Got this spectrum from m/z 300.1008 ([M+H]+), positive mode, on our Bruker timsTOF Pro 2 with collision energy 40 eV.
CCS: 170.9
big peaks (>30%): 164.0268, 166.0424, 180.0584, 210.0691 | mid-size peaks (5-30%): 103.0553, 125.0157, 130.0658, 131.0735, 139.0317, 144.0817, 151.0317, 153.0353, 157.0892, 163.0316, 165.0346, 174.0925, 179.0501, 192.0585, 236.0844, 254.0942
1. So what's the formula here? C14H18ClNO4
2. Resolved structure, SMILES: CC(O)(CN1CCOC(c2cccc(Cl)c2)C1)C(=O)O
